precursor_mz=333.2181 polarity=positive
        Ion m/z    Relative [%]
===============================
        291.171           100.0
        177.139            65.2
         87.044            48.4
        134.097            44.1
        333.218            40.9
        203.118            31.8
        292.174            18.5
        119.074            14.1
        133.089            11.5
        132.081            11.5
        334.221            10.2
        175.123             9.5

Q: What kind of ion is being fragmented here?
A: [M+H]+
Q: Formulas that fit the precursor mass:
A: C17H33O4P (-2.5 ppm), C19H28N2O3 (+2.5 ppm), C19H31ClF2 (+7.8 ppm), C14H26F2N6O (-8.4 ppm); 19 CHNOPSFCl formulas within 10 ppm
Q: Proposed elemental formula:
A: C19H28N2O3
Q: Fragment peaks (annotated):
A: 291.171 C16H23N2O3+, 203.118 C12H15N2O+, 177.139 C11H17N2+, 134.097 C9H12N+, 87.044 C4H7O2+
Q: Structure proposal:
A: Cc1cccc(N2CCN(C(=O)C3(OC(C)C)CCOC3)CC2)c1
Q: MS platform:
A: Bruker timsTOF Pro 2
Q: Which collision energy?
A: stepped 20/40/60 eV
Q: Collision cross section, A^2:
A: 183.9
